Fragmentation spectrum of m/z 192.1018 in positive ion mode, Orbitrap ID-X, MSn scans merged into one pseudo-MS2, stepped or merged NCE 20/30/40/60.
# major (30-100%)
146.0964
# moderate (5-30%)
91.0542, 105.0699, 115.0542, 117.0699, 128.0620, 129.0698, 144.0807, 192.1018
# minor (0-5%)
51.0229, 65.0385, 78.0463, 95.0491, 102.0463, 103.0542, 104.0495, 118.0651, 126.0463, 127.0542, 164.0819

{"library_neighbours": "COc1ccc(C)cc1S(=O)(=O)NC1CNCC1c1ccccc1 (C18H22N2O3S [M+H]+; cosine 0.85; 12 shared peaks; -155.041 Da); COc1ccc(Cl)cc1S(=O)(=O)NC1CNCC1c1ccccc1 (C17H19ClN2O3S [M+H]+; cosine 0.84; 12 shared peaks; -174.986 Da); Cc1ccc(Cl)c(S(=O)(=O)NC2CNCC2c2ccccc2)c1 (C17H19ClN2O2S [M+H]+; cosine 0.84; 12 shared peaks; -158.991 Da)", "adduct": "[M+H]+", "formula": "C11H13NO2", "fragments": "146.0964 C10H12N+; 144.0807 C10H10N+; 129.0698 C10H9+; 128.0620 C10H8+; 117.0699 C9H9+; 115.0542 C9H7+; 105.0699 C8H9+; 91.0542 C7H7+", "groups": "carboxylic acid; secondary amine; benzene ring; pyrrolidine", "smiles": "O=C(O)C1NCCC1c1ccccc1"}
